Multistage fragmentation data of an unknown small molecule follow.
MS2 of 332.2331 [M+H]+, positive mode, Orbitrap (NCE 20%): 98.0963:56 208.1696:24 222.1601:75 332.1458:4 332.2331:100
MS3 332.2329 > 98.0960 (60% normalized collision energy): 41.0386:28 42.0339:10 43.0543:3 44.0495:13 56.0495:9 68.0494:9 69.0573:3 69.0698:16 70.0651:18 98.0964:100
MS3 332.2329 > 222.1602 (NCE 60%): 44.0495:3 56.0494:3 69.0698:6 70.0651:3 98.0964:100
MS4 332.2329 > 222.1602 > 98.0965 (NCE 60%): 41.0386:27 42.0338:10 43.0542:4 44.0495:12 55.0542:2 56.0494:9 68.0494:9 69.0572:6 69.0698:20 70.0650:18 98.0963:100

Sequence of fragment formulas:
C19H30N3O2+ -(C13H18N2O2)-> C6H12N+
C19H30N3O2+ -(C7H10O)-> C12H20N3O+ -(C6H8N2O)-> C6H12N+
- Top-ranked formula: C19H29N3O2
- Structure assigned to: 3-{[1-(2-cyclopentylacetyl)piperidin-4-yl]methyl}-5,6-dimethyl-3,4-dihydropyrimidin-4-one
- Resolved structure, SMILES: Cc1ncn(CC2CCN(C(=O)CC3CCCC3)CC2)c(=O)c1C
